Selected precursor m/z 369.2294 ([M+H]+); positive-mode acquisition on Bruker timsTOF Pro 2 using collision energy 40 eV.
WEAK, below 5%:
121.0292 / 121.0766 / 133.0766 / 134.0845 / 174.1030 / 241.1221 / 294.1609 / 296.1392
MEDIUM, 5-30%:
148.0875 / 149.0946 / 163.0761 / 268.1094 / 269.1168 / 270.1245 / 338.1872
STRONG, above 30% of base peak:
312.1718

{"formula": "C21H28N4O2", "rdbe": "10", "groups": "amide, tertiary amine, aniline nitrogen, benzene ring, pyridine, piperazine", "smiles": "CCCOc1cccc(C(=O)NCc2ccnc(N3CCN(C)CC3)c2)c1"}
